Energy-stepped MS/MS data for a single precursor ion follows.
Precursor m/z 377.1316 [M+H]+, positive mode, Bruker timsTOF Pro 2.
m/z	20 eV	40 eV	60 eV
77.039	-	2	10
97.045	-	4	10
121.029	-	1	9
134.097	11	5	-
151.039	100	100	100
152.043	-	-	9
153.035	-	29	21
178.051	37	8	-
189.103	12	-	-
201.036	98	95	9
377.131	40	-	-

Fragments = 201.036 C9H7F2O3+; 151.039 C8H7O3+; 77.039 C6H5+
Formula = C19H18F2N2O4
Smiles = O=C(NCc1cc2c(cc1OC(F)F)OCO2)NCC1Cc2ccccc21
